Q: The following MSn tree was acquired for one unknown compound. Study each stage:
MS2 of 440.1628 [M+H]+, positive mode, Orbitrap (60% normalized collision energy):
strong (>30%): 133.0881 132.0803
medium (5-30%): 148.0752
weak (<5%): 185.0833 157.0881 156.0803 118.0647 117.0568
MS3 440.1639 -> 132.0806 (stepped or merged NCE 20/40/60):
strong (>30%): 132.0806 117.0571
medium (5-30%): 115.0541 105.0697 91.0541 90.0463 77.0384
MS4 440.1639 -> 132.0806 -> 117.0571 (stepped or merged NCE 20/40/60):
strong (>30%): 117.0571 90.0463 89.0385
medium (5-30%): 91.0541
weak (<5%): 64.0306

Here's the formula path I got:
C23H26N3O4S+ -(C14H16N2O4S)-> C9H10N+ -(CH3)-> C8H7N+
{"formula": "C23H25N3O4S", "smiles": "CCc1noc(NC(C)=O)c1-c1ccc(C)c(S(=O)(=O)N2CCCc3ccccc32)c1", "name": "N-{3-ETHYL-4-[4-METHYL-3-(1,2,3,4-TETRAHYDROQUINOLINE-1-SULFONYL)PHENYL]-1,2-OXAZOL-5-YL}ACETAMIDE"}
